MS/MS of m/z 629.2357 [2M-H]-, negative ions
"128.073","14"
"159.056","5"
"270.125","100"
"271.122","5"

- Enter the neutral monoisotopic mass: 315.1219
- Formula: C16H17N3O4
- Identify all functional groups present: carboxylic acid; amide; pyridine; piperidine; pyrimidine
- Molecular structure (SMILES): c1(C(=O)N2CCCCC2C(=O)O)cnc2cc(C)ccn2c1=O
- Which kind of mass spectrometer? Bruker timsTOF Pro 2
- CE: 60 eV
- CCS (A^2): 235.0
